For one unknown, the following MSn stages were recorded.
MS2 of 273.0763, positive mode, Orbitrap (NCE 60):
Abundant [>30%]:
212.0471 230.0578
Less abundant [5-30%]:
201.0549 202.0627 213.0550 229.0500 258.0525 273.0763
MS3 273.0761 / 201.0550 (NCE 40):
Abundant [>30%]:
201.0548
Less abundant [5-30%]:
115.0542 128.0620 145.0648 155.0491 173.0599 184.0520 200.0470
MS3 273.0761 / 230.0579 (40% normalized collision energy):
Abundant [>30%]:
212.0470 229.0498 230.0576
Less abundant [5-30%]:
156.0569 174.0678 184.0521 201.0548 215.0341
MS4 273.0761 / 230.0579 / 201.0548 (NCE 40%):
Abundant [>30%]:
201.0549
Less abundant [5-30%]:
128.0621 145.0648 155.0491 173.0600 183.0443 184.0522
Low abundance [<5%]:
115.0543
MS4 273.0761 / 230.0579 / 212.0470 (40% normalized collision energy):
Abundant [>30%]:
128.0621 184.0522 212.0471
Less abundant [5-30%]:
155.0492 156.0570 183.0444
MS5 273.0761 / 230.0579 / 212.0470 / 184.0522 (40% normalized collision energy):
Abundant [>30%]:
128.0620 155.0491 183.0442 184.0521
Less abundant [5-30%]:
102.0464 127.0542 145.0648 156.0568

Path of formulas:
C15H13O5+, minus C3H4O2 gives C12H9O3+
C15H13O5+, minus C2H3O gives C13H10O4+, minus CHO gives C12H9O3+
C15H13O5+, minus C2H3O gives C13H10O4+, minus H2O gives C13H8O3+, minus CO gives C12H8O2+
{"adduct": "[M+H]+", "formula": "C15H12O5", "np_class": "Polyketides > Xanthones > Methyl xanthones", "smiles": "COc1cc(O)c2c(=O)c3c(C)cc(O)cc3oc2c1", "name": "Griseoxanthone C", "reported_from": "Penicillium griseofulvum, Penicillium concentricum and 1 more"}
